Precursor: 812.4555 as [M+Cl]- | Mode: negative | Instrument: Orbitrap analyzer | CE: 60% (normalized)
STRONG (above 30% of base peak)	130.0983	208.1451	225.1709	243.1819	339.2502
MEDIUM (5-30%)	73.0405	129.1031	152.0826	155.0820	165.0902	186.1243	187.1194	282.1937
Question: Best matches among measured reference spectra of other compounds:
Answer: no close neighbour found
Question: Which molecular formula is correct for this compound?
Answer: C36H63N11O8
Question: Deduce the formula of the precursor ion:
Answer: C36H63ClN11O8-
Question: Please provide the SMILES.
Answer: CCC(C)C(NC(=O)C(CC(C)C)NC(=O)c1ccco1)C(=O)NCC(=O)NC(CCCN=C(N)N)C(=O)NC(CC(C)C)C(=O)NC(CCCN)C(N)=O
Question: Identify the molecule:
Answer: 2-furoyl-LIGRLO-amide
